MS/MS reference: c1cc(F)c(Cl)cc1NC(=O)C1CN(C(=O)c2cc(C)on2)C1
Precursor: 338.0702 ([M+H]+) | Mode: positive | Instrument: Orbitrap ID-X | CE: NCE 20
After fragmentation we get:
55.0178	194	C3H3O+
127.0502	105	C5H7N2O2+
128.0342	98
139.0502	209	C6H7N2O2+
158.0168	999	C7H6ClFN+
200.0274	98	C9H8ClFNO+
212.0275	815	C10H8ClFNO+
338.0704	131	C15H14ClFN3O3+
